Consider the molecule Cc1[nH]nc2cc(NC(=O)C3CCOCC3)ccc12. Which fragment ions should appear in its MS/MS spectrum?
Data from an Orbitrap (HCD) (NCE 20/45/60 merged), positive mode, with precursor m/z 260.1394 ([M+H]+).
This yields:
260.139  100, 149.071  10, 148.087  84, 146.071  4, 133.063  6,
132.068  2, 131.060  6, 121.076  6, 108.044  3, 107.060  19,
85.064  6, 80.049  12, 67.054  12, 57.070  6, 55.054  4,
43.018  5
